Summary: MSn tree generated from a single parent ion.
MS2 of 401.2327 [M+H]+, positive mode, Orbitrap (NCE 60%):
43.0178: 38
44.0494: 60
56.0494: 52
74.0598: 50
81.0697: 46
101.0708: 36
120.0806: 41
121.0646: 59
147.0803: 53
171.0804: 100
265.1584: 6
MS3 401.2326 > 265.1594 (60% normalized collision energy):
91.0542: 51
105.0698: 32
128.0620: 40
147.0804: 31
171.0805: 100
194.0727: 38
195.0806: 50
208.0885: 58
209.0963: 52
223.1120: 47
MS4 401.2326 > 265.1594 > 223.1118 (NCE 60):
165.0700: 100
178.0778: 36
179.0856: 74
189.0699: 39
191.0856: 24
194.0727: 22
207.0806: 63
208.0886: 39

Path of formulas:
C24H33O5+ -(C5H12O4)-> C19H21O+ -(C3H6)-> C16H15O+
Molecular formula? C24H32O5
Compound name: deprodone propionate
Can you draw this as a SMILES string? CCC(=O)OC1(C(C)=O)CCC2C3CCC4=CC(=O)C=CC4(C)C3C(O)CC21C
